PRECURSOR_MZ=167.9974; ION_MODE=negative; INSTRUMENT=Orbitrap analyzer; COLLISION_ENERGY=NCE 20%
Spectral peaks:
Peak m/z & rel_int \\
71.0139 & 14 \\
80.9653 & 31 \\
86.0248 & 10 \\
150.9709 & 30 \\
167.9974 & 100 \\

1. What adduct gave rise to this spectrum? [M-H]-
2. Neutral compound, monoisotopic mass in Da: 169.0045
3. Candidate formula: C3H7NO5S
4. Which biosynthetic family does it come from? Amino acids and Peptides; Small peptides
5. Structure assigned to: L-Cysteic acid
6. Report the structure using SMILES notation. NC(CS(=O)(=O)O)C(=O)O
7. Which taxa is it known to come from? Homo sapiens
